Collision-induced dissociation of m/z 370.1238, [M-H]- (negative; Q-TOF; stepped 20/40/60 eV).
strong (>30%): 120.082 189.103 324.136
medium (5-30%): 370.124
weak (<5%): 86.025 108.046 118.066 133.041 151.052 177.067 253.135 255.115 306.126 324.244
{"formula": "C19H21N3O3S", "smiles": "Cc1ccc(C(=O)N2CSCC2C(=O)Nc2ccc(C)c(C)c2)c(=O)[nH]1"}
